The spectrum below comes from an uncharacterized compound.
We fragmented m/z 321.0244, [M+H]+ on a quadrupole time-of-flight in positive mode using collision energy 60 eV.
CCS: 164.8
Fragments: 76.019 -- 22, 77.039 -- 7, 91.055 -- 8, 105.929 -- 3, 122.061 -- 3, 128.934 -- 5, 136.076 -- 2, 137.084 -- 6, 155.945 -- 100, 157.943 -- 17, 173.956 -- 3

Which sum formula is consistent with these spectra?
C14H13BrN2O2
Elucidated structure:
Cc1cc(NC(=O)c2ncccc2Br)cc(C)c1O
